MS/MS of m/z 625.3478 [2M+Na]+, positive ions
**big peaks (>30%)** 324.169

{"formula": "C17H23N3O2", "precursor_ion": "C34H46N6NaO4+", "fragments": "324.169 C17H23N3NaO2+", "instrument": "Bruker timsTOF Pro 2", "collision_energy": "40 eV", "ccs": "245.4"}
